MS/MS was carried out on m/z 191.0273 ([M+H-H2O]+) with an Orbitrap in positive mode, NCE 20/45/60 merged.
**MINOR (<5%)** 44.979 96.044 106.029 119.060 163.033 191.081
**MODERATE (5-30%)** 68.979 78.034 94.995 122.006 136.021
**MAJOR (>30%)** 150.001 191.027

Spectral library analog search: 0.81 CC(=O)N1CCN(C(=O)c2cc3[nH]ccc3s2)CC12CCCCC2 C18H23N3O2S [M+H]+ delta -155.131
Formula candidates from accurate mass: C9H8N2O2S (-0.3 ppm), C8H10ClFO3 (+1.6 ppm), C7H10FO4P (+2.5 ppm), C6H6F2N2O4 (+4.9 ppm); 6 CHNOPSFCl formulas within 5 ppm
Molecular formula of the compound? C9H8N2O2S
What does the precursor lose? CO (carbon monoxide) to 163.033
Structural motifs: carboxylic acid, thiazole
Give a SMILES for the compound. Cc1nc(-c2c[nH]cc2C(=O)O)cs1
